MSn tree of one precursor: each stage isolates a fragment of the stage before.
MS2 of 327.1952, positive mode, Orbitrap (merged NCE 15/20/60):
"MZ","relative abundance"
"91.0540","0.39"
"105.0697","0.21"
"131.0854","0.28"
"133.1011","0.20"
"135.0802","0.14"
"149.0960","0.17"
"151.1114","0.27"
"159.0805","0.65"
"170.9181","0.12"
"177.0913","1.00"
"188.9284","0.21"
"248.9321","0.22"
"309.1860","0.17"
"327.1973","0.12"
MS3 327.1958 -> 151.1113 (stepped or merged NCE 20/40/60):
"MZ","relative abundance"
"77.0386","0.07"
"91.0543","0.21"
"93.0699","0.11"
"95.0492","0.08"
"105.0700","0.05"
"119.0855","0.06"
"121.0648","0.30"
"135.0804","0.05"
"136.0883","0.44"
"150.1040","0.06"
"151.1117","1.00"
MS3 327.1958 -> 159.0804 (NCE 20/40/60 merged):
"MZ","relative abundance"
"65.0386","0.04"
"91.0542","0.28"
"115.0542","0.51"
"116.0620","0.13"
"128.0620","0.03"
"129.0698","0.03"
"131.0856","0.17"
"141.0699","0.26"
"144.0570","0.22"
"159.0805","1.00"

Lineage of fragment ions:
C21H27O3+ -(C11H12O2)-> C10H15O+
C21H27O3+ -(C10H16O2)-> C11H11O+
Ionized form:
[M+H]+
Which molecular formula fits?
C21H26O3
Any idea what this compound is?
Acitretin
Can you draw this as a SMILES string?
COc1cc(C)c(C=CC(C)=CC=CC(C)=CC(=O)O)c(C)c1C
